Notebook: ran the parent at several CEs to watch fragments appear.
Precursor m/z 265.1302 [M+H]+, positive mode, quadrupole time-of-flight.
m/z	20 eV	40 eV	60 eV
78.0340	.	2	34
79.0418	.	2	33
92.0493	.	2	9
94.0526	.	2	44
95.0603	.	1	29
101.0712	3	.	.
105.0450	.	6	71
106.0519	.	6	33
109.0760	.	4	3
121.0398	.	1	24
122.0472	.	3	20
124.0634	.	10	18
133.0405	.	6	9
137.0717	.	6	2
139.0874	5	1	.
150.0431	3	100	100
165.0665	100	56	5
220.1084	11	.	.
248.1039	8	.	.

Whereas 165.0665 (C8H9N2O2+) is the most intense fragment under gentle conditions, 150.0431 (C7H6N2O2+) prevails under harsh ones.
Fragments	220.1084 C11H14N3O2+, 165.0665 C8H9N2O2+, 150.0431 C7H6N2O2+, 124.0634 C6H8N2O+, 122.0472 C6H6N2O+, 121.0398 C6H5N2O+, 105.0450 C6H5N2+, 95.0603 C5H7N2+
Formula	C12H16N4O3
Smiles	COc1ncc(C)cc1NC(=O)NC1(C(N)=O)CC1
